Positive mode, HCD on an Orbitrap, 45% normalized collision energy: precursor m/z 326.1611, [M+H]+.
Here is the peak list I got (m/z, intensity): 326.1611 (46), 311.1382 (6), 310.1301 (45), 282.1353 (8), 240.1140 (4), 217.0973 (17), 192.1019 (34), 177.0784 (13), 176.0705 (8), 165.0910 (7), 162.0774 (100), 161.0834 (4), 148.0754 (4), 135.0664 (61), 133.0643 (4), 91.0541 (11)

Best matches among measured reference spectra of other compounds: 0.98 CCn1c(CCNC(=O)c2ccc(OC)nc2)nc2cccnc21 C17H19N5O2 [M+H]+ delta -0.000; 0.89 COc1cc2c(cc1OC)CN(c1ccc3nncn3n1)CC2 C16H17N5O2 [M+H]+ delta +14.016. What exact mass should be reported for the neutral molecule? 325.1539. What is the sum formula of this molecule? C17H19N5O2. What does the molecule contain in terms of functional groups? methoxy, benzene ring. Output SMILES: COc1cc2c(cc1OC)CN(c1ccc3nnc(C)n3n1)CC2.
